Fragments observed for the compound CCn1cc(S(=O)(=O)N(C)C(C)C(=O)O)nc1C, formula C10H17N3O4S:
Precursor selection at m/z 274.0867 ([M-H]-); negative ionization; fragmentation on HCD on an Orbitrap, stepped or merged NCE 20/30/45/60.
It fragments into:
[274.087 / 54 (C10H16N3O4S-), 202.065 / 23 (C7H12N3O2S-), 174.034 / 7 (C5H8N3O2S-), 173.039 / 100 (C6H9N2O2S-), 109.077 / 41 (C6H9N2-), 81.045 / 9 (C4H5N2-), 63.962 / 27 (O2S-)]
